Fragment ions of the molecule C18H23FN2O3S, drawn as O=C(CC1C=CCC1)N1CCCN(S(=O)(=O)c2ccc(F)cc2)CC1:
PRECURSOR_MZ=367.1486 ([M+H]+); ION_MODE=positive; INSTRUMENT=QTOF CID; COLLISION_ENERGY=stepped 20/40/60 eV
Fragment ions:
|| m/z || I || assignment ||
|| 67.054 || 0.159 || C5H7+ ||
|| 70.065 || 0.026 || C4H8N+ ||
|| 79.055 || 0.037 || C6H7+ ||
|| 81.070 || 0.110 || C6H9+ ||
|| 95.029 || 0.085 || C6H4F+ ||
|| 99.092 || 0.155 || C5H11N2+ ||
|| 109.065 || 0.058 ||  ||
|| 158.992 || 0.085 || C6H4FO2S+ ||
|| 231.061 || 0.041 ||  ||
|| 259.092 || 0.947 || C11H16FN2O2S+ ||
|| 261.090 || 0.065 ||  ||
|| 367.150 || 1.000 || C18H24FN2O3S+ ||
